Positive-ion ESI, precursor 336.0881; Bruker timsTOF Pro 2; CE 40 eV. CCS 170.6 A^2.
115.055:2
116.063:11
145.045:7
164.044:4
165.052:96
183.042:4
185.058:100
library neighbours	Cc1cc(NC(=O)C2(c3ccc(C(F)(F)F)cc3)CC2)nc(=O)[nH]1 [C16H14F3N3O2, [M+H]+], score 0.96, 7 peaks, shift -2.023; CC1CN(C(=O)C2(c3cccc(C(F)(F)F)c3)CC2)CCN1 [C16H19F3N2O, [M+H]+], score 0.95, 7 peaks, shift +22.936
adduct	[M+H]+
candidate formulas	C12H10F5N5O (+0.8 ppm), C14H16F3NO3S (+1.6 ppm), C11H16Cl2FN7 (-6.0 ppm); 84 CHNOPSFCl formulas within 10 ppm
formula	C14H16F3NO3S
smiles	CS(=O)(=O)CCNC(=O)C1(c2cccc(C(F)(F)F)c2)CC1
name	N-(2-methanesulfonylethyl)-1-[3-(trifluoromethyl)phenyl]cyclopropane-1-carboxamide
